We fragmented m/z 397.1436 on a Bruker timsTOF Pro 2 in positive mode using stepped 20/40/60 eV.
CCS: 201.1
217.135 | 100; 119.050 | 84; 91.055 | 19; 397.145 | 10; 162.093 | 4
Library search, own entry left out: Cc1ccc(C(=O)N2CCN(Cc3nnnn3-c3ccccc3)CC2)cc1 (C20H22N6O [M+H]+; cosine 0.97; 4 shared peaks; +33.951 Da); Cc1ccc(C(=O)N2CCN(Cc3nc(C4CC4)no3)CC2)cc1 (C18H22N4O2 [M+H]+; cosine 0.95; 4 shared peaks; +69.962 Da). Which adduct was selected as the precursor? [M+H]+. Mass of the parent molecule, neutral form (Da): 396.1353. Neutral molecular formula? C21H21ClN4O2. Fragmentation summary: 162.093 C10H12NO+, 119.050 C8H7O+, 91.055 C7H7+. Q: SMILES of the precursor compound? Cc1ccc(C(=O)N2CCN(Cc3nnc(-c4ccccc4Cl)o3)CC2)cc1. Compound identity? 1-{[5-(2-chlorophenyl)-1,3,4-oxadiazol-2-yl]methyl}-4-(4-methylbenzoyl)piperazine.
